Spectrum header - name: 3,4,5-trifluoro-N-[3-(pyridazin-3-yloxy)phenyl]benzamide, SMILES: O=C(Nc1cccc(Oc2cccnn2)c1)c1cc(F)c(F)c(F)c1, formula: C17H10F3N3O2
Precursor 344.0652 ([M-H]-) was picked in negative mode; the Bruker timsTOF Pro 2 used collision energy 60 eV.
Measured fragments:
strong (>30%): 111.0049
medium (5-30%): 90.9982 131.0117
weak (<5%): 134.0250
